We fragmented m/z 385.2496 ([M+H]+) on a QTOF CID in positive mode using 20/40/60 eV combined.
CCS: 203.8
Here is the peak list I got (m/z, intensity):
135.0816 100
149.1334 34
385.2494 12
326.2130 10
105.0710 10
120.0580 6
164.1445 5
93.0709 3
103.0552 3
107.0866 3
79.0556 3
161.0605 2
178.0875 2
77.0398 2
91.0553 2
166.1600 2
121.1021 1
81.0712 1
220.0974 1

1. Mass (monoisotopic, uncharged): 384.2413
2. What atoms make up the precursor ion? C23H33N2O3+
3. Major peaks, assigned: 326.2130 C21H28NO2+, 164.1445 C11H18N+, 149.1334 C11H17+, 135.0816 C9H11O+, 120.0580 C8H8O+, 105.0710 C8H9+, 93.0709 C7H9+
4. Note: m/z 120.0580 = C8H8O+
5. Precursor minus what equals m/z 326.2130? C2H5NO
6. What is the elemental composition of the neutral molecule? C23H32N2O3
7. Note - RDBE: 9
8. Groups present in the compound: amide; methoxy; benzene ring
9. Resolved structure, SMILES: COc1ccc(C(CC(=O)NCC23CC4CC(CC(C4)C2)C3)NC(C)=O)cc1
